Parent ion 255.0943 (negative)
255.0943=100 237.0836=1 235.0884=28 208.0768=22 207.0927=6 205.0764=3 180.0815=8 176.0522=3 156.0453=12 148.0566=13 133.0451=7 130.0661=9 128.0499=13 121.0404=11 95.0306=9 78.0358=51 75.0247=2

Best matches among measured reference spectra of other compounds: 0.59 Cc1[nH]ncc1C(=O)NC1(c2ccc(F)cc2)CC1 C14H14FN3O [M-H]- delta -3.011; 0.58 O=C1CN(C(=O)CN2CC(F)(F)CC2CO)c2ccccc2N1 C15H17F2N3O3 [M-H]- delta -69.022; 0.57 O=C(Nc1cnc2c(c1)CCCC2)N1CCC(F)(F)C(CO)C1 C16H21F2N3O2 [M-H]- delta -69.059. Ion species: [M-H]-. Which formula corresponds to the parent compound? C15H13FN2O. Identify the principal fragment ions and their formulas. 235.0884 C15H11N2O-; 208.0768 C14H10NO-; 156.0453 C10H6NO-; 148.0566 C9H7FN-; 128.0499 C9H6N-. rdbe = 10. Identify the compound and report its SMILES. O=C(NC1CC1c1ccccc1F)c1ccncc1. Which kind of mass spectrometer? Bruker timsTOF Pro 2. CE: 20/40/60 eV combined. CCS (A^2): 160.5.
